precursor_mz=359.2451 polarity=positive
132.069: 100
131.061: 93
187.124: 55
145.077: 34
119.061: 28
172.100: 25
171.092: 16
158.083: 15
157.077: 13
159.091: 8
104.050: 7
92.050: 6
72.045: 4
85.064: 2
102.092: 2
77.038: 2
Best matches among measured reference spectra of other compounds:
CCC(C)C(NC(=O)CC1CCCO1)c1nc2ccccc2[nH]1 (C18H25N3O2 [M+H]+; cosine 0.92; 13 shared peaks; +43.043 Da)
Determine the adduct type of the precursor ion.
[M+H]+
So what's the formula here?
C20H30N4O2
Calculate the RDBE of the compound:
8
Structure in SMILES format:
CCC(C)C(NC(=O)CCNC(=O)C(C)(C)C)c1nc2ccccc2[nH]1
Which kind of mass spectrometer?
Bruker timsTOF Pro 2
Energy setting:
60 eV
CCS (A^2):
190.5
